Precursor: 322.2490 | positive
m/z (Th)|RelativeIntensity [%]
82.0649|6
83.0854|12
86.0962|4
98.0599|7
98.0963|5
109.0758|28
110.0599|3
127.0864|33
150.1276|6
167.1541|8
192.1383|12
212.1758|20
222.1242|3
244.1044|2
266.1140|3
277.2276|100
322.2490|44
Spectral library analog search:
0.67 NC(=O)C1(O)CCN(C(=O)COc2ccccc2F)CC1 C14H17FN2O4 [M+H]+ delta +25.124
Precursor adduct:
[M+H]+
Which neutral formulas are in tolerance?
C18H31N3O2 (+0.3 ppm), C11H31N9S (-1.8 ppm), C16H36NO3P (-4.8 ppm); 5 CHNOPSFCl formulas within 5 ppm
Top-ranked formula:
C18H31N3O2
Enter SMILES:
NC(=O)C1(N2CCCCC2)CCN(C(=O)C2CCCCC2)CC1
Which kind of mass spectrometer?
Orbitrap ID-X
Collision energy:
NCE 30
